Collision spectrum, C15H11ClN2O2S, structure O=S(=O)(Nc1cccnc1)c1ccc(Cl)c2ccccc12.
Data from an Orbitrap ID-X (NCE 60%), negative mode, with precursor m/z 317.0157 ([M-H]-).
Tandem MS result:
mz,intensity
44.9978,4
91.0301,9
92.0379,71
93.0457,100
156.0002,5
177.0114,13
217.0775,8
251.0386,23
253.0544,28
317.0165,3
